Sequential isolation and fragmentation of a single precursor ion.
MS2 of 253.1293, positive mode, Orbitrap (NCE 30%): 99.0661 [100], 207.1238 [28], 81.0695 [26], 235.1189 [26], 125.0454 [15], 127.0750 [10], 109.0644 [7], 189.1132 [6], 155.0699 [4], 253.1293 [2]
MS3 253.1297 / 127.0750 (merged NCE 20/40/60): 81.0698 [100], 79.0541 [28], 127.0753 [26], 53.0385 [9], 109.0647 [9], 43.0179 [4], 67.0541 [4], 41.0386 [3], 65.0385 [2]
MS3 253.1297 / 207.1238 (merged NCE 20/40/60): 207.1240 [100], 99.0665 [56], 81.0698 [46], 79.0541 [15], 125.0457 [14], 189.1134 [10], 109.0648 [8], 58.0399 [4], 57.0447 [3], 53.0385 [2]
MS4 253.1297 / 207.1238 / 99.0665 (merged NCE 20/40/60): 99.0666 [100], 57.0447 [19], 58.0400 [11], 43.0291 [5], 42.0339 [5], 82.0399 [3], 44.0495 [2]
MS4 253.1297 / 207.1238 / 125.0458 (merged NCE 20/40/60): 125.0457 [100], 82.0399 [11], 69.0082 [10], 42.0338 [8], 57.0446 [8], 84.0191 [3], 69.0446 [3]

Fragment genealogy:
C11H17N4O3+, minus C4H6N4O gives C7H11O2+
C11H17N4O3+, minus CH2O2 gives C10H15N4O+, minus C7H8O gives C3H7N4+
C11H17N4O3+, minus CH2O2 gives C10H15N4O+, minus C6H10 gives C4H5N4O+
Question: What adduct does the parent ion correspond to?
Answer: [M+H]+
Question: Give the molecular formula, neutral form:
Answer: C11H16N4O3
Question: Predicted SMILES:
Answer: Cc1nc(NC(=O)C2CCCC(C(=O)O)C2)n[nH]1
